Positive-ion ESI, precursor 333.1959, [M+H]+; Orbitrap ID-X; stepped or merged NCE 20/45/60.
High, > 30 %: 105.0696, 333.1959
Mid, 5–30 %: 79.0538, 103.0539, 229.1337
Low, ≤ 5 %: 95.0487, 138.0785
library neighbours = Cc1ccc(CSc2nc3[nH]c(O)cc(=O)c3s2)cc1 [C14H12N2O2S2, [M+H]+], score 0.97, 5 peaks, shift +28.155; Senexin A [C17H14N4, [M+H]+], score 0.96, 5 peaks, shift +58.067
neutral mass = 332.1889
formula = C22H24N2O
precursor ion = C22H25N2O+
smiles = Cc1cc(NCCc2ccccc2)cc(=O)n1CCc1ccccc1
